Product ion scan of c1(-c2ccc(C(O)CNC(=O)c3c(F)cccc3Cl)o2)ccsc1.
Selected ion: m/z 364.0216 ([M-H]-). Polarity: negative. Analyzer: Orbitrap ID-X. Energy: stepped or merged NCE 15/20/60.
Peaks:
41.9979:47 82.9953:3 84.0082:5 117.0335:2 128.9902:6 149.0053:5 150.0007:3 151.0209:5 172.0391:3 206.0264:64 234.0211:100 364.0195:2
